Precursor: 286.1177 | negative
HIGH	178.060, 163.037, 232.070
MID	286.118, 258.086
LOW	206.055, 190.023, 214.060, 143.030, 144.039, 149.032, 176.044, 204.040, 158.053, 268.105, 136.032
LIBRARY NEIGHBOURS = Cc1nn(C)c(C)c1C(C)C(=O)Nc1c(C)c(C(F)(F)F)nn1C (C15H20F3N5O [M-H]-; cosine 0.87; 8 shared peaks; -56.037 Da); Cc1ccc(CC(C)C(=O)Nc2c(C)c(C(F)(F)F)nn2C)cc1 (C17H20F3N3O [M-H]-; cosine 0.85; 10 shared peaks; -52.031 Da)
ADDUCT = [M-H]-
FORMULA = C13H16F3N3O
GROUPS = amide; pyrazole; trifluoromethyl
SMILES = Cc1c(C(F)(F)F)nn(C)c1NC(=O)C1CC=CCC1
INSTRUMENT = Bruker timsTOF Pro 2
COLLISION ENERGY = 40 eV
CCS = 162.8
